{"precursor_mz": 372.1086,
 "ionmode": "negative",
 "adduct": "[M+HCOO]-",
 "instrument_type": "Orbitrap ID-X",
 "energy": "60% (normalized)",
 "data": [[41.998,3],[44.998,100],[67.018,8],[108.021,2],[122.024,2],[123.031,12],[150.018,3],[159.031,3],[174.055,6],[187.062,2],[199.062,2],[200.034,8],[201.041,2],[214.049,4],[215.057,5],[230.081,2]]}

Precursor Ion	C19H18NO7-
Formula	C18H17NO5
Smiles	COc1ccc(C(=O)NCC(O)(c2ccoc2)c2ccco2)cc1
